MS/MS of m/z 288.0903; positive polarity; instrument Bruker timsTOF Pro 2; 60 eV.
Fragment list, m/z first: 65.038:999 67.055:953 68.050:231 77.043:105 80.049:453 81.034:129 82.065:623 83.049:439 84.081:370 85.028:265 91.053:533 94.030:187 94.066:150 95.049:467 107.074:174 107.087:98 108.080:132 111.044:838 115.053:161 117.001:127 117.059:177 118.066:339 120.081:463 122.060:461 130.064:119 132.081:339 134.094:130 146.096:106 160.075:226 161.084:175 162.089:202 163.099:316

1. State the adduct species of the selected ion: [M+H]+
2. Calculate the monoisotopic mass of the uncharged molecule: 287.0827
3. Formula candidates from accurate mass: C12H17NO5S (+1.0 ppm), C12H15ClFN3O2 (-2.3 ppm), C14H14N3O2P (+2.3 ppm), C8H10F5N5O (+8.6 ppm), C16H17NS2 (+9.7 ppm); 37 CHNOPSFCl formulas within 10 ppm
4. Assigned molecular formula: C12H17NO5S
5. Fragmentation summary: 111.044 C6H7O2+; 95.049 C6H7O+; 84.081 C5H10N+; 83.049 C5H7O+; 82.065 C5H8N+; 80.049 C5H6N+; 67.055 C5H7+; 65.038 C5H5+
6. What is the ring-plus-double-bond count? 5
7. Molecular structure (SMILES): Cc1cc(S(=O)(=O)N2CC(C)C(C(=O)O)C2)c(C)o1
